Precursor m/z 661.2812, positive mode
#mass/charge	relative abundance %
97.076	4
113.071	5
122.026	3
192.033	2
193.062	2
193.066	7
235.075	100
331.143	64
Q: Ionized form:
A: [2M+H]+
Q: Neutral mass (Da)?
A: 330.1362
Q: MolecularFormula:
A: C13H22N4O4S
Q: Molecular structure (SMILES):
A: Cc1n[nH]c(C)c1C1COCCN1C(=O)CN(C)S(C)(=O)=O
Q: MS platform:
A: Bruker timsTOF Pro 2
Q: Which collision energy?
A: 40 eV
Q: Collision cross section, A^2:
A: 237.8
